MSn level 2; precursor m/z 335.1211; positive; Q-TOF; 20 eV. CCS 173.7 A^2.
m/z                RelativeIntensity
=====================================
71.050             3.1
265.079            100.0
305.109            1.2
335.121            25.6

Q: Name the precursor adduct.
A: [M+H]+
Q: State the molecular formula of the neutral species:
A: C17H16F2N2O3
Q: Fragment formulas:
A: 265.079 C13H11F2N2O2+, 71.050 C4H7O+
Q: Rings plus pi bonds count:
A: 10
Q: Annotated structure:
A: CN(C(=O)c1ccnc(OC2CCOC2)c1)c1cc(F)ccc1F
